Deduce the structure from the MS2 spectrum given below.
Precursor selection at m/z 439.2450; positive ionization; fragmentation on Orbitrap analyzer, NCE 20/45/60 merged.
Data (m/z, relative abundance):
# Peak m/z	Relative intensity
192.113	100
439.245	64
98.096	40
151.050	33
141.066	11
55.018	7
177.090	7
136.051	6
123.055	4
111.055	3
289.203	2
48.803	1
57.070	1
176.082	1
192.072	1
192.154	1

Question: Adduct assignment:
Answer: [M+H]+
Question: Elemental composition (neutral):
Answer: C23H30N6O3
Question: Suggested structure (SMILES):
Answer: Cc1cc(=O)n(CC(=O)N2CCC(COc3ccc4nc(C(C)(C)C)cn4n3)CC2)cn1
